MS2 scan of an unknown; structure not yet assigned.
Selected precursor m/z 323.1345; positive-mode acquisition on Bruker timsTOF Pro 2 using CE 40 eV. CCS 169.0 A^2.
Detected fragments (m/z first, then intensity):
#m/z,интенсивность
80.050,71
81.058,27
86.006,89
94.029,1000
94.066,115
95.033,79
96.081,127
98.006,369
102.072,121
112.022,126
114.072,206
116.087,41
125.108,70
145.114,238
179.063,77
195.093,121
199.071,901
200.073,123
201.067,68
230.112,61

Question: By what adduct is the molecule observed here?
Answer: [M+H]+
Question: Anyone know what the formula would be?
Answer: C15H19FN4OS
Question: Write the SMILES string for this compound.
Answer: CN(CC1CC(F)CN1Cc1nccs1)C(=O)c1cc[nH]c1
